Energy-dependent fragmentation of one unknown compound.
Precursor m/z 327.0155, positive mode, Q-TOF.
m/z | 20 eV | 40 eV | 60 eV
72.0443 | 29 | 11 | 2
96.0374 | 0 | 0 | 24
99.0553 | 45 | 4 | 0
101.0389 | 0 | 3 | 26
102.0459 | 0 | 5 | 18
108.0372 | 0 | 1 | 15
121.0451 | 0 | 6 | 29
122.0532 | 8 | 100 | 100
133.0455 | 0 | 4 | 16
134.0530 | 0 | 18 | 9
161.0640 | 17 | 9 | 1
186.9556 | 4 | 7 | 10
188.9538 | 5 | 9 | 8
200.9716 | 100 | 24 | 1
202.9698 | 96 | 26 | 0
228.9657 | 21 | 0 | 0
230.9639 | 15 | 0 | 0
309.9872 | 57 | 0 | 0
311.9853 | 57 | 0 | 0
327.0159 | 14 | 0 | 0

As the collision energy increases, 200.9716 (C8H7BrF+) gives way to 122.0532 (C8H7F+) as the dominant ion.
adduct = [M+H]+
fragments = 309.9872 C13H10BrFNO2+, 228.9657 C9H7BrFO+, 200.9716 C8H7BrF+, 186.9556 C7H5BrF+, 134.0530 C9H7F+, 133.0455 C9H6F+, 122.0532 C8H7F+, 121.0451 C8H6F+
formula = C13H12BrFN2O2
smiles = Cc1oncc1NC(=O)CCc1cc(F)ccc1Br
